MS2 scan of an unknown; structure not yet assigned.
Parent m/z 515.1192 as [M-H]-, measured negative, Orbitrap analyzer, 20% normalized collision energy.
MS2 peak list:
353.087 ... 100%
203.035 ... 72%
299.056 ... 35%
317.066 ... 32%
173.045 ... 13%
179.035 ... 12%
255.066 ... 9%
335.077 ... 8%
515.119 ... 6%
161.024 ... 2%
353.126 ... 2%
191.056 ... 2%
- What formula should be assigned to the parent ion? C25H23O12-
- m/z 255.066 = C15H11O4-
- Characteristic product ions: 179.035 = caffeate
- Determine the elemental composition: C25H24O12
- Classification: Organooxygen compounds
- From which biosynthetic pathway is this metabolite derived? Shikimates and Phenylpropanoids; Phenylpropanoids (C6-C3); Cinnamic acids and derivatives
- What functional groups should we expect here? carboxylic acid; ester; phenol; alcohol; benzene ring
- Proposed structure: O=C(C=Cc1ccc(O)c(O)c1)OC1C(O)CC(OC(=O)C=Cc2ccc(O)c(O)c2)(C(=O)O)CC1O
- Can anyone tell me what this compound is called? 1,4-Dicaffeoylquinic acid
- Known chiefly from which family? Asteraceae
